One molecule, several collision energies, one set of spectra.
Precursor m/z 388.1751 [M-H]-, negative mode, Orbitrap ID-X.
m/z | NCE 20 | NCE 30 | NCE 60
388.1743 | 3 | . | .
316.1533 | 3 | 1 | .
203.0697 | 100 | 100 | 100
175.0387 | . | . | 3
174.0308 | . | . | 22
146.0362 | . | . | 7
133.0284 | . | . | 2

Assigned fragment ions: 203.0697 C12H11O3-; 174.0308 C10H6O3-
Empirical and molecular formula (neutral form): C21H27NO6
Tentative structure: CCCc1cc(=O)oc2cc(OC(C)C(=O)NC(CC(C)C)C(=O)O)ccc12
Assigned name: (2S)-4-methyl-2-(2-((2-oxo-4-propyl-2H-chromen-7-yl)oxy)propanamido)pentanoic acid
